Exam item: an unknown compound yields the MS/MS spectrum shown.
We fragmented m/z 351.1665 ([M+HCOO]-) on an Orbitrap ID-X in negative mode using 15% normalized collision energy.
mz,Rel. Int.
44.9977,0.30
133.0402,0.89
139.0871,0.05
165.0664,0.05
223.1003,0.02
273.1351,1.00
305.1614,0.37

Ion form [M+HCOO]-; neutral M computed as 351.1665 - 44.9982 = 306.1683.
Considering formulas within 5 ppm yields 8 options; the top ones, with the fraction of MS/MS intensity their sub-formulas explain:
C10H23ClN8O -0.1 ppm, 64%
C9H23N8O2P +0.5 ppm, 52%
C15H30O2S2 -1.4 ppm, 63%
C13H24F2N4S -2.2 ppm, 29%
C15H22N4O3 -2.9 ppm, 99%
Final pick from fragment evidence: C15H22N4O3, at -2.9 ppm, RDBE 7.
Explained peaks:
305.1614 C15H21N4O3-, loss of formic acid from the adduct (CH2O2)
273.1351 C14H17N4O2-, loss of C2H6O3
165.0664 C8H9N2O2-, loss of C8H14N2O3
139.0871 C7H11N2O-, loss of C9H12N2O4
133.0402 C7H5N2O-, loss of C9H18N2O4
44.9977 CHO2-, loss of C15H22N4O3
Bond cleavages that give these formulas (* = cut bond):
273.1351 *C(=O)Nc1cccc(NC(=O)NCC2(NC)CCC2)c1
165.0664 *Nc1cccc(NC(=O)OC)c1
139.0871 *C(=O)NCC1(NC)CCC1
Match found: C15H22N4O3 / O(C)C(=O)Nc1cccc(NC(=O)NCC2(NC)CCC2)c1
